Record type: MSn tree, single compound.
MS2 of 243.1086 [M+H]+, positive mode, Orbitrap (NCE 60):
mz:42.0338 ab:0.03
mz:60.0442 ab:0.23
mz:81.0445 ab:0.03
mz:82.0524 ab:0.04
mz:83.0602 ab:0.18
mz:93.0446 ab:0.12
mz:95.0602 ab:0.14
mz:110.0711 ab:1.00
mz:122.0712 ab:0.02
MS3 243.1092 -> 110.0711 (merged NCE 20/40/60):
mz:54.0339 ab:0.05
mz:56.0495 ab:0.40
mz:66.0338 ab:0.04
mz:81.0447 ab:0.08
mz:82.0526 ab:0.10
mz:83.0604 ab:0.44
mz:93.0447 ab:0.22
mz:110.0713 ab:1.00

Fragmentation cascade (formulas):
C9H15N4O4+ -(C4H7NO4)-> C5H8N3+
Q: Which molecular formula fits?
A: C9H14N4O4
Q: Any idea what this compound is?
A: Ser-His
Q: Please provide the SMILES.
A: NC(CO)C(=O)NC(Cc1cnc[nH]1)C(=O)O
